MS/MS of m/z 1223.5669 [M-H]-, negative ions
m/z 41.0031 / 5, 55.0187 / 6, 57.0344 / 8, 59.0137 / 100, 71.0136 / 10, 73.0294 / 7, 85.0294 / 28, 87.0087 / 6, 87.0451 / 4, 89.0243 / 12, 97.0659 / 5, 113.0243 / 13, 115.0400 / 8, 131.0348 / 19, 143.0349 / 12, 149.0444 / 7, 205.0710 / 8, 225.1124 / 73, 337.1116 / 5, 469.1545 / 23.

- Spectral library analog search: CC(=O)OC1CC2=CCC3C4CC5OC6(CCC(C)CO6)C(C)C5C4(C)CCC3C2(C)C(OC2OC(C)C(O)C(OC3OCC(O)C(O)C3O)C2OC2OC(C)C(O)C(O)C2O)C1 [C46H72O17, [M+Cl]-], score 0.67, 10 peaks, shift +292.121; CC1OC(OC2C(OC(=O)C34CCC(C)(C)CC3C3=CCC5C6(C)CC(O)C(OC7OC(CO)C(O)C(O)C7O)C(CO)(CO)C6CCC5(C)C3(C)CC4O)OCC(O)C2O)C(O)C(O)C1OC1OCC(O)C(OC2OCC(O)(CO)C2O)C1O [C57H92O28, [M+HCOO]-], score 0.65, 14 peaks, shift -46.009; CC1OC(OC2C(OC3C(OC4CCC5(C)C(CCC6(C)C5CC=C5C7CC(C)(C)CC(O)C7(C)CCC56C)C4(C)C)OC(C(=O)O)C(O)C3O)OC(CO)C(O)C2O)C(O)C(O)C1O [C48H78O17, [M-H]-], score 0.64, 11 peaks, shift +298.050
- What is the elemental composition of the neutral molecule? C57H92O28
- Which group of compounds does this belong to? Lipids and lipid-like molecules > Prenol lipids > Terpene glycosides
- Biosynthetic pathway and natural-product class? Terpenoids > Triterpenoids
- Propose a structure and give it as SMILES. CC1OC(OC2C(OC(=O)C34CCC(C)(C)CC3C3=CCC5C6(C)CC(O)C(OC7OC(CO)C(O)C(O)C7O)C(C)(CO)C6C(O)CC5(C)C3(C)CC4O)OCC(O)C2O)C(O)C(O)C1OC1OCC(O)C(OC2OCC(O)(CO)C2O)C1O
- Identify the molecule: Butyroside B
- Literature-reported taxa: Diploknema butyracea
- Instrument: Orbitrap ID-X, MSn scans merged into one pseudo-MS2
- Which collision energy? merged NCE 20/30/40/60
